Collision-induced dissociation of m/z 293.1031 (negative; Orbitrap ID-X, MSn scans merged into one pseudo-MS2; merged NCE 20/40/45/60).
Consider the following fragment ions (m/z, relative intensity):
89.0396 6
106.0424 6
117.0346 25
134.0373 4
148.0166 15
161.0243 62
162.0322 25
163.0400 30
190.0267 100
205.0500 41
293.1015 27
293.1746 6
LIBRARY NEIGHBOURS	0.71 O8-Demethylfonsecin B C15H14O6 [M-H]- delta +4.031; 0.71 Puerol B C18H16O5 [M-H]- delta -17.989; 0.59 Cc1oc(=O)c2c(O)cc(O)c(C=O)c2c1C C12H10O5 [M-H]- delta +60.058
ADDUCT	[M-H]-
FORMULA	C15H18O6
CLASS	Isocoumarins and derivatives
SMILES	COc1cc(O)c2c(=O)oc(CC(O)CC(C)O)cc2c1
NAME	3-(2,4-dihydroxypentyl)-8-hydroxy-6-methoxyisochromen-1-one
